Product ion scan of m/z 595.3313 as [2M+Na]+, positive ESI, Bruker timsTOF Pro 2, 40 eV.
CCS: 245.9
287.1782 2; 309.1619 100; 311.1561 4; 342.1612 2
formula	C14H26N2O2S
